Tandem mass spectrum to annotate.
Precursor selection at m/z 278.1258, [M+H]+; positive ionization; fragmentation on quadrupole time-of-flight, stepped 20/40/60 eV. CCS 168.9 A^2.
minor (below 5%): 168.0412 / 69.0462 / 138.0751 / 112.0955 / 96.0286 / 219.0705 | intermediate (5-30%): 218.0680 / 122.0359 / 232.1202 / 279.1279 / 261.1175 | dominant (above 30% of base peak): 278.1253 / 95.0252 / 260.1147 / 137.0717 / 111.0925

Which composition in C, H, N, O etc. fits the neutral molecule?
C12H15N5O3
Predicted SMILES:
CCCn1cc(C(=O)Nc2ccn(CC(=O)O)n2)cn1
